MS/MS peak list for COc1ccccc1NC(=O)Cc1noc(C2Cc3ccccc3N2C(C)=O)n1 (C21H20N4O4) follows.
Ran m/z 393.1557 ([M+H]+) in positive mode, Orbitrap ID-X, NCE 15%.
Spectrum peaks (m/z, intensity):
intense: m/z 118.0650 [C8H8N+],234.0875 [C11H12N3O3+],160.0757 [C10H10NO+]
moderate: m/z 393.1553 [C21H21N4O4+],188.0707,206.0925 [C10H12N3O2+],351.1450 [C19H19N4O3+],375.1450 [C21H19N4O3+]
faint: m/z 124.0756 [C7H10NO+],244.1080 [C13H14N3O2+],191.0813
